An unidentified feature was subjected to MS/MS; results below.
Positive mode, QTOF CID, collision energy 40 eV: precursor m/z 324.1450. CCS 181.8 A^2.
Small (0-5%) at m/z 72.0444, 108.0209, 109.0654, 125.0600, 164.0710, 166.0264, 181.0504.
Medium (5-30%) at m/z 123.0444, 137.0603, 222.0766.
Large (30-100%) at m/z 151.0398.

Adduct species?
[M+H]+
The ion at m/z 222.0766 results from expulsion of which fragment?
C5H10O2
Which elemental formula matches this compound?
C16H21NO6
Identify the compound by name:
(3-methyloxetan-3-yl)methyl 3-methoxy-4-[(methylcarbamoyl)methoxy]benzoate
Q: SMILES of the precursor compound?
CNC(=O)COc1ccc(C(=O)OCC2(C)COC2)cc1OC
